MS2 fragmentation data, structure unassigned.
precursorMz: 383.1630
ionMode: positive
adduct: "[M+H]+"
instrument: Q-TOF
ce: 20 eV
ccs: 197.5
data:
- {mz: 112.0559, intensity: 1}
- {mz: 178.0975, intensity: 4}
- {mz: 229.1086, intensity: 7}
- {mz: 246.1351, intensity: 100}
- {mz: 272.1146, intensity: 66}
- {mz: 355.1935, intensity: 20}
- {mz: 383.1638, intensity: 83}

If [M+H]+ is correct, the neutral compound is 383.1630 - 1.0073 = 382.1557 Da.
Elemental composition C19H19FN6O2 (+1.0 ppm, RDBE 13), picked from 106 formulas within 10 ppm.
Reading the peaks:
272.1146 C13H14N5O2+, loss of C6H6FN
246.1351 C12H16N5O+, loss of C7H4FNO
229.1086 C12H13N4O+, loss of C7H7FN2O
Annotated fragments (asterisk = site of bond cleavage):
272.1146 *C(=O)NC1CCN(c2ncccc2-c2nc(C)no2)C1
246.1351 *NC1CCN(c2ncccc2-c2nc(C)no2)C1
229.1086 *C1CCN(c2ncccc2-c2nc(C)no2)C1
Answer: C19H19FN6O2, Cc1noc(-c2cccnc2N2CCC(NC(=O)Nc3ccc(F)cc3)C2)n1
Isomers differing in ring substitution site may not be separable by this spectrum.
